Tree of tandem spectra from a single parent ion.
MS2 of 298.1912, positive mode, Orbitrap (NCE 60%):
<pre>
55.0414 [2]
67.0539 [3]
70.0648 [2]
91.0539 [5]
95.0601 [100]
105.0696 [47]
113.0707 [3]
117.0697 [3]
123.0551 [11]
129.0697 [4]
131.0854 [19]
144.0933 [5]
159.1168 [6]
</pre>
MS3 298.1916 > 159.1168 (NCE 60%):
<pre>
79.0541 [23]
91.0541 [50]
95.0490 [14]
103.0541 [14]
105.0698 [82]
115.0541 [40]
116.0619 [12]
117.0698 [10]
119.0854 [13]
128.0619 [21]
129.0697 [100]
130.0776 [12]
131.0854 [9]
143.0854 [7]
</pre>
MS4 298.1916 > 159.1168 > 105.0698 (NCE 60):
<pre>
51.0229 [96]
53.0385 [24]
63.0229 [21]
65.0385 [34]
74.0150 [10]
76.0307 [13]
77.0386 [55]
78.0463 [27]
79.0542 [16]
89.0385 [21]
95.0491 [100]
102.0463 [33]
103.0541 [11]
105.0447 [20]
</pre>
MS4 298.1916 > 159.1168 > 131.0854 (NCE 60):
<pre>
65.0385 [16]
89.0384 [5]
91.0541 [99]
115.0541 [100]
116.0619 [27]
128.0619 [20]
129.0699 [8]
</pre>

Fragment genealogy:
C18H24N3O+ -(C6H9N3O)-> C12H15+ -(C4H6)-> C8H9+
C18H24N3O+ -(C6H9N3O)-> C12H15+ -(C2H4)-> C10H11+
{"adduct": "[M+H]+", "formula": "C18H23N3O", "smiles": "Cc1ccc(C2CCCCN2C(=O)Cc2ccn(C)n2)cc1"}
